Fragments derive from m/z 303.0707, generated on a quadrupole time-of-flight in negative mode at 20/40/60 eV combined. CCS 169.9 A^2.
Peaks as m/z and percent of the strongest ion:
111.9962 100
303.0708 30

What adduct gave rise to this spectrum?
[M-H]-
Theoretical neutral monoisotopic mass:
304.0779
Formula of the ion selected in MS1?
C16H13ClFN2O-
What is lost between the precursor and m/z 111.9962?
C11H10FNO
Which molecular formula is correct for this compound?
C16H14ClFN2O
Top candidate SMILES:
O=C(NCC1(c2ccc(F)cc2)CC1)c1ccncc1Cl
